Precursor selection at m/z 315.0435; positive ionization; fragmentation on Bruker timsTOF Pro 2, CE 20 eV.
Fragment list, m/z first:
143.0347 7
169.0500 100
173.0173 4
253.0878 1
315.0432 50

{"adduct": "[M+H]+", "formula": "C14H12ClFO5", "precursor_ion": "C14H13ClFO5+", "groups": "alcohol; benzene ring; aryl fluoride; aryl chloride", "smiles": "O=c1cc(CO)occ1OCCOc1ccc(Cl)c(F)c1"}
